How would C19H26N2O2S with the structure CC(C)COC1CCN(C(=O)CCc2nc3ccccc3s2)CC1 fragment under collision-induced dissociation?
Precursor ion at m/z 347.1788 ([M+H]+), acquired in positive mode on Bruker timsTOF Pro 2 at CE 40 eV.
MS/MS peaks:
strong (>30%): 190.033 [C10H8NOS+]
medium (5-30%): 148.022 [C8H6NS+] 162.038 [C9H8NS+] 192.030
Collision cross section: 190.7
